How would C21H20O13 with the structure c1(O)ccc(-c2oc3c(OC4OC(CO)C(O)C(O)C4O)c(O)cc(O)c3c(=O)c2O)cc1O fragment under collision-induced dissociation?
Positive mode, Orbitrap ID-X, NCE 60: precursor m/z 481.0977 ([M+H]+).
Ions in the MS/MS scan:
TALL (above 30% of base peak) | 319.045 [C15H11O8+]
MEDIUM (5-30%) | 169.013 245.044 273.040 [C14H9O6+]
SHORT (below 5%) | 137.023 181.013 [C8H5O5+] 301.034 [C15H9O7+]
